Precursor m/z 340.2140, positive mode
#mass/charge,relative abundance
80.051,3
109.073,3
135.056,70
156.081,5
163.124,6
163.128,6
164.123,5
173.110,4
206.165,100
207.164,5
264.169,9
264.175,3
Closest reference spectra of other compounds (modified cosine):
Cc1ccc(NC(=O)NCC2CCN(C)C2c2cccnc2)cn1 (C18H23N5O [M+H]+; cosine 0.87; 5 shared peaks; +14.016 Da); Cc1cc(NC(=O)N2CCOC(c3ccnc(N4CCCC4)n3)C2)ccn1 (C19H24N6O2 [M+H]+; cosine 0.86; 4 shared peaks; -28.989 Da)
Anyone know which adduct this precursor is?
[M+H]+
Which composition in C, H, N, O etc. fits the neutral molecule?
C19H25N5O
Precursor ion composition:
C19H26N5O+
Main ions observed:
206.165 C12H20N3+; 163.124 C10H15N2+; 156.081 C11H10N+; 135.056 C7H7N2O+; 80.051 C5H6N+
SMILES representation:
Cc1ccc(NC(=O)N(C)CC2CCN(C)C2c2cccnc2)cn1
Instrument:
Bruker timsTOF Pro 2
Energy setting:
20 eV
CCS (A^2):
186.1
